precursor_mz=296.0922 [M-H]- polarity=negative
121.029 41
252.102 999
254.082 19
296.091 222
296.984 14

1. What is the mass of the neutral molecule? 297.1001
2. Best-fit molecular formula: C17H15NO4
3. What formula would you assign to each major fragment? 252.102 C16H14NO2-, 121.029 C7H5O2-
4. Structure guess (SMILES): Cc1ccc2c(c1)OCCN2C(=O)c1cccc(C(=O)O)c1
5. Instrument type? Bruker timsTOF Pro 2
6. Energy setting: 20 eV
7. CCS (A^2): 267.2
